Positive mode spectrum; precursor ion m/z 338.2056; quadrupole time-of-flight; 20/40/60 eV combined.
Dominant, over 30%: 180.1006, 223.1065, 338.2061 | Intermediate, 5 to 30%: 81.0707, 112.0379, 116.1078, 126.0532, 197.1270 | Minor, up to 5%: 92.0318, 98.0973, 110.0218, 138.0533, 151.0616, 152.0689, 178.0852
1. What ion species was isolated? [M+H]+
2. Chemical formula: C15H26F3N3O2
3. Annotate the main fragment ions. 223.1065 C9H14F3N2O+, 180.1006 C8H13F3N+, 112.0379 C3H5F3N+
4. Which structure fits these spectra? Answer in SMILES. O=C(NCC1CCN(CC(F)(F)F)CC1)NC1CCC(O)CC1
